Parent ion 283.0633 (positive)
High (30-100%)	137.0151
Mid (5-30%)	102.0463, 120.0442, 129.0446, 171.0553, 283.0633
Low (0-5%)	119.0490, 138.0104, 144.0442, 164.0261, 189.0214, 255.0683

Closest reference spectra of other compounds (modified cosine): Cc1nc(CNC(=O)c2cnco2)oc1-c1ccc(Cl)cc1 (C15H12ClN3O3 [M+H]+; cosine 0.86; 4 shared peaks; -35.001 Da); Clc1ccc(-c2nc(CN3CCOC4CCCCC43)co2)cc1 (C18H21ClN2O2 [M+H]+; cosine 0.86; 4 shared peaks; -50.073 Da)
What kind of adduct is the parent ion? [M+H]+
Molecular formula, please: C16H11ClN2O
Identify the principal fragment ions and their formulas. 255.0683 C15H12ClN2+, 171.0553 C10H7N2O+
In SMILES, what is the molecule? Oc1ccc(-c2nccc(-c3ccc(Cl)cc3)n2)cc1
MS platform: Orbitrap ID-X
Which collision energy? NCE 60
